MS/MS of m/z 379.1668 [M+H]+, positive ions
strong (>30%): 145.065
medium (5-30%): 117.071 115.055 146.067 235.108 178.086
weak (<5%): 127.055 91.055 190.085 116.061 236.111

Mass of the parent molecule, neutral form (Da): 378.1580
Top-ranked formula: C22H22N2O4
What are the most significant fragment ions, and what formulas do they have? 235.108 C12H15N2O3+; 178.086 C10H12NO2+; 145.065 C10H9O+; 127.055 C10H7+; 117.071 C9H9+; 115.055 C9H7+; 91.055 C7H7+
Top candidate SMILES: CC(NC(=O)COc1cccc(N2CCCC2=O)c1)c1cc2ccccc2o1
MS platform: Bruker timsTOF Pro 2
CE: 20/40/60 eV combined
Collision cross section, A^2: 177.8
